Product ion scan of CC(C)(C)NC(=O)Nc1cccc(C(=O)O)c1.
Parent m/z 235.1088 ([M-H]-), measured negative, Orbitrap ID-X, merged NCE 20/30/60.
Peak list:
41.9981[2] <CNO->|92.0501[47] <C6H6N->|136.0398[100] <C7H6NO2->|191.1182[9] <C11H15N2O->|235.1079[9] <C12H15N2O3->
